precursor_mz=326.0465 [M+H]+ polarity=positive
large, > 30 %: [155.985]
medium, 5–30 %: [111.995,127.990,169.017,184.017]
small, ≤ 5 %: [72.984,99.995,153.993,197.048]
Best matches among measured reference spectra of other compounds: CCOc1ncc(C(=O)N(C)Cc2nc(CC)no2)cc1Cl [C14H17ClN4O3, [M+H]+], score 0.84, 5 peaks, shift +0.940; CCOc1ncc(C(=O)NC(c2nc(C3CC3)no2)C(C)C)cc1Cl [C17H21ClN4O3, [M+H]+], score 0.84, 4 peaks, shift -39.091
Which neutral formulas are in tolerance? C14H13Cl2N3O2 (+2.3 ppm), C9H12FN3O7S (+3.8 ppm), C20H7NO4 (+5.3 ppm), C12H17ClFNO2S2 (+5.8 ppm), C10H13F2N3O3S2 (+7.9 ppm); 91 CHNOPSFCl formulas within 10 ppm
Give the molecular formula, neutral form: C14H13Cl2N3O2
Can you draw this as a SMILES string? CCOc1ncc(C(=O)N(C)c2ccc(Cl)cn2)cc1Cl
What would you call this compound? 5-chloro-N-(5-chloropyridin-2-yl)-6-ethoxy-N-methylpyridine-3-carboxamide
MS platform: Bruker timsTOF Pro 2
Collision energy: 40 eV
CCS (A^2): 176.2
